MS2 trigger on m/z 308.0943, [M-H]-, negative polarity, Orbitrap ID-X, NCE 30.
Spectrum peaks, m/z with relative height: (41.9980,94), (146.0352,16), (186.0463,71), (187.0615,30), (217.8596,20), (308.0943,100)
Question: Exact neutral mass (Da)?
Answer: 309.1026
Question: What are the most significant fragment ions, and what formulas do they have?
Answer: 186.0463 C10H5FN3-; 146.0352 C7H4N3O-; 41.9980 CNO-
Question: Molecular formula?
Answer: C16H12FN5O
Question: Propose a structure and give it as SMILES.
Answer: O=C(NN=Cc1cn[nH]c1-c1ccc(F)cc1)c1ccncc1
